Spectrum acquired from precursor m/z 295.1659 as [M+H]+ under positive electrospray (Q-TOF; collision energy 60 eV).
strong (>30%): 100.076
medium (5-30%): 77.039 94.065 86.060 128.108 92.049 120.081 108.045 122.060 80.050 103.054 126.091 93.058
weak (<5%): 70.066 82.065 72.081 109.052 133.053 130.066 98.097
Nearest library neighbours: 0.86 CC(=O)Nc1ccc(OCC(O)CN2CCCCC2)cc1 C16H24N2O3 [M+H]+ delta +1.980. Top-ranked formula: C15H22N2O4. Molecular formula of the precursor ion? C15H23N2O4+. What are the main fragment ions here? 100.076 C5H10NO+; 94.065 C6H8N+; 77.039 C6H5+. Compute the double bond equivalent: 6. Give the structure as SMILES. CC(=O)Nc1ccc(OCC(O)CN2CCOCC2)cc1.
